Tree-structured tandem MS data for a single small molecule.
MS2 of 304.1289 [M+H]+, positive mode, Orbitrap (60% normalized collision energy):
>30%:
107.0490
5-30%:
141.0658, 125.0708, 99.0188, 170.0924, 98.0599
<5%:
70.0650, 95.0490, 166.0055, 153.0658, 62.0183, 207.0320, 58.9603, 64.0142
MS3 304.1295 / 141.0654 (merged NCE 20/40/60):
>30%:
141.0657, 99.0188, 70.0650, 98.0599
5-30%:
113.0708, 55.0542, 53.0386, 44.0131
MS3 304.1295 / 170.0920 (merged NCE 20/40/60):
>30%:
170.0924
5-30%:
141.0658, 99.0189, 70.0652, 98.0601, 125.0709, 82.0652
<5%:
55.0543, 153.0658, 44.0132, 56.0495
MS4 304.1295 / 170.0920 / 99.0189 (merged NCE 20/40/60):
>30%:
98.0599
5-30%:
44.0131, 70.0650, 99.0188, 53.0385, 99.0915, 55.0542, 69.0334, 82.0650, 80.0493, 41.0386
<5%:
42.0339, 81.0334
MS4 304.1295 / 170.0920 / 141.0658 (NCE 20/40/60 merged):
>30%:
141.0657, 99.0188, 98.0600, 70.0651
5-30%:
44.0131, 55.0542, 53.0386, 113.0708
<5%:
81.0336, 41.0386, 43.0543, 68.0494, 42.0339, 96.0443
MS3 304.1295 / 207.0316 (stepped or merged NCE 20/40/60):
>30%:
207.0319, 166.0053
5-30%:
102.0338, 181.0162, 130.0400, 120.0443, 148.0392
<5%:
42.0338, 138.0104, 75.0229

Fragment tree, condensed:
C15H18N3O4+, minus C9H9NO2 gives C6H9N2O2+
C15H18N3O4+, minus C8H6O2 gives C7H12N3O2+, minus C4H9N gives C3H3N2O2+
C15H18N3O4+, minus C8H6O2 gives C7H12N3O2+, minus CH3N gives C6H9N2O2+
Formula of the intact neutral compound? C15H17N3O4
Elucidated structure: O=C1NC(=O)C2(CCCN(C(=O)Cc3ccc(O)cc3)C2)N1
